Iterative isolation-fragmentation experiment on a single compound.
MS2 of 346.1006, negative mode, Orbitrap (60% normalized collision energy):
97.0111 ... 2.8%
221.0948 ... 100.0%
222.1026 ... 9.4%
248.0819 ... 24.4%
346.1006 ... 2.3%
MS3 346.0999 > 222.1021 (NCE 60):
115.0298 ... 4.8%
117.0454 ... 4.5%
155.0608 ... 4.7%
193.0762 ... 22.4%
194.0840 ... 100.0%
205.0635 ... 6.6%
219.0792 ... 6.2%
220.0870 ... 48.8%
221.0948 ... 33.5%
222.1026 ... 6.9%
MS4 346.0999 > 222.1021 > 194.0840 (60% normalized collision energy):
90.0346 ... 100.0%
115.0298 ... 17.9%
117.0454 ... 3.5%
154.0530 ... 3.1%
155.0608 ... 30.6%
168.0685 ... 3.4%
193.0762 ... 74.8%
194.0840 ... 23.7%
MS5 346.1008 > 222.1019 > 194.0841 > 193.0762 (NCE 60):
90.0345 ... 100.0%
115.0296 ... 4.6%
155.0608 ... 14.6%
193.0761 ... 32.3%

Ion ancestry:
C20H16N3OS- -(C6H4OS)-> C14H12N3- -(CH2N)-> C13H10N2-
So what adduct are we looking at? [M-H]-. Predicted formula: C20H17N3OS. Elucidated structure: Cc1ccc2nc(-c3ccc(NC(=O)Cc4cccs4)cc3)[nH]c2c1.
